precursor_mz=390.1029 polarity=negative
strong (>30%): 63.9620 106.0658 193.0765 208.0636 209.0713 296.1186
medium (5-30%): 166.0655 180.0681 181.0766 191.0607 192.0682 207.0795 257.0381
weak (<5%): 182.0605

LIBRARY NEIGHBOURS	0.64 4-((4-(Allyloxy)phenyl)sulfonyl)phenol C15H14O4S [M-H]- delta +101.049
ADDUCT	[M-H]-
NEUTRAL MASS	391.1103
FORMULA	C20H17N5O2S
FRAGMENTS	106.0658 C7H8N-; 63.9620 O2S-
NAME	N-(2-methylphenyl)-4'-(1H-tetrazol-1-yl)biphenyl-4-sulfonamide
SMILES	c1(C)ccccc1NS(=O)(=O)c1ccc(-c2ccc(-n3cnnn3)cc2)cc1
INSTRUMENT	Orbitrap ID-X
COLLISION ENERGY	60% (normalized)
